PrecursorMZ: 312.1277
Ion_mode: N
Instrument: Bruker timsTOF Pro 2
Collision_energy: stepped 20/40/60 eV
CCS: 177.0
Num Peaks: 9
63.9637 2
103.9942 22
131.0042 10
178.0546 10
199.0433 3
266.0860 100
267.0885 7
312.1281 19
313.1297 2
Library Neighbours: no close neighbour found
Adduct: [M-H]-
Neutral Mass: 313.1348
Candidate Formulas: C15H23NO4S (+0.6 ppm), C16H16FN5O (+3.5 ppm), C9H24N5O3PS (+3.9 ppm), C11H22F2N3O3P (-5.5 ppm), C11H19N7O2S (+9.2 ppm); 32 CHNOPSFCl formulas within 10 ppm
Formula: C15H23NO4S
Fragments: 266.0860 C13H16NO3S-; 178.0546 C6H12NO3S-; 131.0042 C4H5NO2S-; 103.9942 C3H4O2S-
Neutral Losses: C2H6O (ethanol) to 266.0860
Rdbe: 5
Smiles: CCOC1CC(NS(=O)(=O)Cc2ccccc2COC)C1
